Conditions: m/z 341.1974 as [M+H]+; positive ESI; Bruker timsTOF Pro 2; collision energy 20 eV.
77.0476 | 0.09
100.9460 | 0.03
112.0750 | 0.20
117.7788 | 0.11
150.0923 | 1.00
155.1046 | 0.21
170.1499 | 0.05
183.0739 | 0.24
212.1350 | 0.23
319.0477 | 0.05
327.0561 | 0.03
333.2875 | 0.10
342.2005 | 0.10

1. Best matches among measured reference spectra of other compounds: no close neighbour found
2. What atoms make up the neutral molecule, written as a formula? C19H24N4O2
3. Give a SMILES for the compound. COc1cc(C)c(CN2CCN(C(=O)c3ccccn3)CC2)c(C)n1
